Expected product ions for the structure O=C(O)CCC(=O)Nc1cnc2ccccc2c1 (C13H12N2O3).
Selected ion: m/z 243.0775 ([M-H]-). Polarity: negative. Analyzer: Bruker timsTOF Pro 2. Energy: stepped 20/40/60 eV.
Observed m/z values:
mass/charge	abundance
99.0092	22
116.0507	23
143.0618	100
199.0882	21
225.0660	3
CCS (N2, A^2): 155.7
